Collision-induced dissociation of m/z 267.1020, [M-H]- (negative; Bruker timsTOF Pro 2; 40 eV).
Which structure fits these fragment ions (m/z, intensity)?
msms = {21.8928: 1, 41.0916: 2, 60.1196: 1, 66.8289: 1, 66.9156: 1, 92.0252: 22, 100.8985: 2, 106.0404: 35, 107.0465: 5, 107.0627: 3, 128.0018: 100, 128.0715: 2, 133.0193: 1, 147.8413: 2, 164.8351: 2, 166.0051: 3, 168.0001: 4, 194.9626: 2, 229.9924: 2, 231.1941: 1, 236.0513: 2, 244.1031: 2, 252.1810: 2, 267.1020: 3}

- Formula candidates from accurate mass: C12H17ClN4O (+0.7 ppm), C11H17N4O2P (+1.4 ppm), C12H16F4O2 (+2.4 ppm), C11H21ClO5 (+5.7 ppm), C15H15F3O (+6.6 ppm); 24 CHNOPSFCl formulas within 10 ppm
- Neutral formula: C12H17ClN4O
- What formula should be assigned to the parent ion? C12H16ClN4O-
- SMILES: O=C(CNc1ncc(Cl)cn1)NC1CCCCC1
